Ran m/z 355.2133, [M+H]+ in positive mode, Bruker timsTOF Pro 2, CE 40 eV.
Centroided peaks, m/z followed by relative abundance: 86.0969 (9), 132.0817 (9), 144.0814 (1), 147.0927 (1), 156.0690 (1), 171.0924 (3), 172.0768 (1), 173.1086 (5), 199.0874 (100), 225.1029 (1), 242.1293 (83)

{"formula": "C20H26N4O2", "smiles": "Cc1ccccc1-n1ncc(C(=O)NC(C)C(=O)N2CCCCC2)c1C"}
